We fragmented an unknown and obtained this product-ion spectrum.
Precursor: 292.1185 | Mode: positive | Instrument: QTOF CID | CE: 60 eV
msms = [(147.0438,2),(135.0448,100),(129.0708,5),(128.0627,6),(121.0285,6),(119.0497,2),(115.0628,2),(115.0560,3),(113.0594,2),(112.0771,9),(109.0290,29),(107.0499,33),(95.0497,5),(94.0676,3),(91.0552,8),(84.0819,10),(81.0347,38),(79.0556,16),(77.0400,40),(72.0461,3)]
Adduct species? [M+H]+. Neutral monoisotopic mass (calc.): 291.1107. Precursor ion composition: C15H18NO5+. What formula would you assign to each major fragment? 135.0448 C8H7O2+; 112.0771 C6H10NO+; 109.0290 C6H5O2+; 107.0499 C7H7O+; 84.0819 C5H10N+; 81.0347 C5H5O+; 79.0556 C6H7+; 77.0400 C6H5+. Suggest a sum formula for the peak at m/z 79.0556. C6H7+. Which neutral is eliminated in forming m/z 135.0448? C7H11NO3. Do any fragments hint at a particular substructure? 77.0400 = phenyl. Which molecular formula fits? C15H17NO5. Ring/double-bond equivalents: 8. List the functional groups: carboxylic acid; amide; benzene ring. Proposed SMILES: C(=O)(NC(C)(C(=O)O)C1CC1)C1COc2ccccc2O1.
